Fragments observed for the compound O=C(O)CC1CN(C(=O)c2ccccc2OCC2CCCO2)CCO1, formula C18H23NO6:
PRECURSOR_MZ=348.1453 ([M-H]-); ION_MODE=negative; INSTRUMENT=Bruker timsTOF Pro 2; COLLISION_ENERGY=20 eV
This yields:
93.035; 22 = C6H5O- / 137.026; 4 = C7H5O3- / 221.082; 100 = C12H13O4- / 222.081; 4 / 264.125; 10 = C14H18NO4- / 265.124; 4 / 348.144; 87 = C18H22NO6-
CCS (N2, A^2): 189.9
